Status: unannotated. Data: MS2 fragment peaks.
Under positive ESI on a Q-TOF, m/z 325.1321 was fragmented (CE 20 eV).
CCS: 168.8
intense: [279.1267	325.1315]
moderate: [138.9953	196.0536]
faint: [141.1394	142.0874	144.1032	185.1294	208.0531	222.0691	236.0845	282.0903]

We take [M+H]+, so the intact neutral weighs 325.1321 - 1.0073 = 324.1248 Da.
Mass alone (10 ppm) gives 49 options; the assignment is C16H21ClN2O3, error +2.3 ppm, RDBE 7.
Explaining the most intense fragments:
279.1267 C15H20ClN2O+, loss of formic acid (or H2O + CO) (CH2O2)
222.0691 C12H13ClNO+, loss of C4H9NO2
208.0531 C11H11ClNO+, loss of C5H11NO2
196.0536 C10H11ClNO+, loss of C6H11NO2
138.9953 C7H4ClO+, loss of C9H18N2O2
Substructure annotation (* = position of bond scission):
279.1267 *C(CC)N1CCCN(C(=O)c2ccccc2Cl)CC1
222.0691 *CCCN(CC*)C(=O)c1ccccc1Cl
138.9953 *C(=O)c1ccccc1Cl
The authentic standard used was 2-[4-(2-chlorobenzoyl)-1,4-diazepan-1-yl]butanoic acid, C16H21ClN2O3, SMILES CCC(C(=O)O)N1CCCN(C(=O)c2ccccc2Cl)CC1.
